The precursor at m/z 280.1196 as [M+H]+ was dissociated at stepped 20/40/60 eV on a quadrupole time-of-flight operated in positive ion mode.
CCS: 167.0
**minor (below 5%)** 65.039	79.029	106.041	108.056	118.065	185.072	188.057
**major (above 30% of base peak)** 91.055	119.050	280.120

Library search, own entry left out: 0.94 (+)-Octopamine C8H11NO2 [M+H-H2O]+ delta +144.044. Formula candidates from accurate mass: C7H15ClFN9 (+0.1 ppm), C15H13N5O (+1.1 ppm), C14H18ClN3O (-5.4 ppm), C11H19ClFN3O2 (-9.5 ppm); 20 CHNOPSFCl formulas within 10 ppm. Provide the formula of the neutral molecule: C15H13N5O. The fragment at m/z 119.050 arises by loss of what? C7H7N5. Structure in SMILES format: Cc1ccccc1C(=O)Nc1cnn(-c2ncccn2)c1.
